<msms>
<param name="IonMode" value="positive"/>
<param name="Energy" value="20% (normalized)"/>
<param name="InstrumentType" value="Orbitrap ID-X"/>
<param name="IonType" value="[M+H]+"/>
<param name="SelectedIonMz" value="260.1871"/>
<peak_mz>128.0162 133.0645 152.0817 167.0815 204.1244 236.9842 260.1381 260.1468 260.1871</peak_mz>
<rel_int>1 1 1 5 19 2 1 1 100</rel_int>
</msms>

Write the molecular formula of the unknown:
C14H21N5
Ion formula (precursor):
C14H22N5+
Fragmentation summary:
204.1244 C10H14N5+
What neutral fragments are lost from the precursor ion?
C4H8 (butene) to 204.1244
Give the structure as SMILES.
CC(C)c1nccc(Nc2cnn(C(C)(C)C)c2)n1
